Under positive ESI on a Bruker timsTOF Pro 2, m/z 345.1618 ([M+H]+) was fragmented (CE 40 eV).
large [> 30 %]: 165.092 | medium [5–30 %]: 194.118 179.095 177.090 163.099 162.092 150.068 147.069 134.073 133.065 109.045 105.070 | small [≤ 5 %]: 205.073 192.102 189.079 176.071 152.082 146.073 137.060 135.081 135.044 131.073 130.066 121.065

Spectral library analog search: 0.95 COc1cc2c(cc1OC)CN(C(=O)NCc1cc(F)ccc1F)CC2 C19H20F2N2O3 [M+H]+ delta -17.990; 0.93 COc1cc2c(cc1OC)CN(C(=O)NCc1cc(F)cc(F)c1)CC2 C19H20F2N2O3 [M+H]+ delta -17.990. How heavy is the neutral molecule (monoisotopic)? 344.1536. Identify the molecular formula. C19H21FN2O3. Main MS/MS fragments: 179.095 C10H13NO2+; 177.090 C11H13O2+; 162.092 C10H12NO+. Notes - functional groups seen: methoxy; urea; benzene ring; aryl fluoride. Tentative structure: COc1cc2c(cc1OC)CN(C(=O)NCc1cccc(F)c1)CC2.
